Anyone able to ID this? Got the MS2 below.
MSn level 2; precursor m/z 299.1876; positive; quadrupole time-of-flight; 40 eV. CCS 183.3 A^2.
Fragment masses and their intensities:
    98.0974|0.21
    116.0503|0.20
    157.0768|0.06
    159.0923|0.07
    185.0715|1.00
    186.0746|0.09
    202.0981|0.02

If [M+H]+ is correct, the neutral compound is 299.1876 - 1.0073 = 298.1803 Da.
16 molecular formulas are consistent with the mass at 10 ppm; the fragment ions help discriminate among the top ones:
C9H24ClFN8 +2.3 ppm, 61%
C17H22N4O +3.2 ppm, 82%
C9H26N6O3S +5.4 ppm, 61%
C10H19FN10 +8.4 ppm, 16%
The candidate C17H22N4O wins on explained fragment intensity; error +3.2 ppm, RDBE 9.
Fragments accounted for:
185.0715 C11H9N2O+, loss of C6H14N2
159.0923 C10H11N2+, loss of C7H12N2O
157.0768 C10H9N2+, loss of C7H14N2O
98.0974 C6H12N+, loss of C11H11N3O
Substructure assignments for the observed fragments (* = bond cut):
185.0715 *C(=O)c1cc(-c2ccccc2)nn1C
159.0923 *c1cc(-c2ccccc2)nn1C
157.0768 *c1cc(-c2ccccc2)nn1C
98.0974 *CC1CCNCC1
Hence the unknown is Cn1nc(-c2ccccc2)cc1C(=O)NCC1CCNCC1, corresponding to C17H22N4O.
